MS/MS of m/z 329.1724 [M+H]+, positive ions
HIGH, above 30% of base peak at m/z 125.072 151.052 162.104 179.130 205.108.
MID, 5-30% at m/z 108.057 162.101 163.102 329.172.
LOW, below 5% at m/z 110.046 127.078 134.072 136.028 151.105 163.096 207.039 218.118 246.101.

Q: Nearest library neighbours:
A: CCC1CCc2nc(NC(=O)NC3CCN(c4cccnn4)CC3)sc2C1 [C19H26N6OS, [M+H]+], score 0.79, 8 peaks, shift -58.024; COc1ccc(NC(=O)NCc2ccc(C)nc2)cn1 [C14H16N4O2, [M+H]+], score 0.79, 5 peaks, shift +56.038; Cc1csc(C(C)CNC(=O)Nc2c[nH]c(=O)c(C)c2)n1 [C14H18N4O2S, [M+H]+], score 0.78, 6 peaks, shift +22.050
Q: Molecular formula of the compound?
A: C16H20N6O2
Q: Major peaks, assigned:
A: 162.104 C9H12N3+, 151.052 C7H7N2O2+, 125.072 C6H9N2O+, 108.057 C5H6N3+
Q: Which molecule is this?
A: 3-(6-methoxypyridin-3-yl)-1-[1-(pyrimidin-2-yl)piperidin-4-yl]urea
Q: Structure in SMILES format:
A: c1cc(OC)ncc1NC(=O)NC1CCN(c2ncccn2)CC1
Q: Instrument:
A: Bruker timsTOF Pro 2
Q: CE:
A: 20 eV
Q: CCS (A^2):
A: 183.0
